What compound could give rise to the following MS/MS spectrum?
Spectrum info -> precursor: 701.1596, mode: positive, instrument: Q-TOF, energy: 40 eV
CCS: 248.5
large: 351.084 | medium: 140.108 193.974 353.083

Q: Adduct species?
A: [2M+H]+
Q: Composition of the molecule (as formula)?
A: C16H18N2O3S2
Q: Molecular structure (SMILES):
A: O=C(O)CCC1CCCCN1C(=O)c1cnc(-c2cccs2)s1
